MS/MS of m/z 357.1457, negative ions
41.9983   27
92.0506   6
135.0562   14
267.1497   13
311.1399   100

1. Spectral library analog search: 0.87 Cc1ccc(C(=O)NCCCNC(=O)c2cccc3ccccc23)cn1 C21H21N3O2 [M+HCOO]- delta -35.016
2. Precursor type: [M+HCOO]-
3. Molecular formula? C18H20N2O3
4. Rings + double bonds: 10
5. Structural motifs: carboxylic acid, amide, benzene ring, pyridine
6. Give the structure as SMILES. Cc1ncc(C(=O)O)cc1C(=O)NCc1ccc(C(C)C)cc1
7. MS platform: Orbitrap ID-X
8. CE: merged NCE 15/20/60
